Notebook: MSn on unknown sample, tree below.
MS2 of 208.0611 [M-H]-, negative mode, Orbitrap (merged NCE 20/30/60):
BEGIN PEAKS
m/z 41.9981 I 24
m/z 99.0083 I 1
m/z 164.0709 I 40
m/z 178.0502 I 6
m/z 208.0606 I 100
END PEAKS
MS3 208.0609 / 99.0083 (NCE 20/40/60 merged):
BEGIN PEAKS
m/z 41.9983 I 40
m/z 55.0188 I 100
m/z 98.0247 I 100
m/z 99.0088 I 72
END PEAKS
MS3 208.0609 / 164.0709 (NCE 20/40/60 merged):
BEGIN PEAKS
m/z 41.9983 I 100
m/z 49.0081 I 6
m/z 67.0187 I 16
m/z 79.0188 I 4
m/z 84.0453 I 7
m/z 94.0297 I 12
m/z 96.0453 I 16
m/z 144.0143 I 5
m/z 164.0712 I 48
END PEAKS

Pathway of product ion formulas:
C10H10NO4-, minus C6H7NO gives C4H3O3-
C10H10NO4-, minus CO2 gives C9H10NO2-
Q: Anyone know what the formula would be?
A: C10H11NO4
Q: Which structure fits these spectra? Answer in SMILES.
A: O=C(O)C1CC(=O)N(Cc2ccco2)C1
